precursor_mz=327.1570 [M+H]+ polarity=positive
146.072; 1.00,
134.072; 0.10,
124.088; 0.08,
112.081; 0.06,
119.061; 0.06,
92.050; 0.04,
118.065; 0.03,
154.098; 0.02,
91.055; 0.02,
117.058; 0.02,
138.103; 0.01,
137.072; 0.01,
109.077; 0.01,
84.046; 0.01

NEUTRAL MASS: 326.1491
FORMULA: C16H18N6O2
FRAGMENTS: 146.072 C8H8N3+, 134.072 C7H8N3+, 124.088 C6H10N3+
SMILES: CCN1CC(c2noc(Cn3ncc4cc(C)cnc43)n2)CC1=O
NAME: 1-ethyl-4-[5-({5-methyl-1H-pyrazolo[3,4-b]pyridin-1-yl}methyl)-1,2,4-oxadiazol-3-yl]pyrrolidin-2-one
INSTRUMENT: Bruker timsTOF Pro 2
COLLISION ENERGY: 40 eV
CCS: 171.8
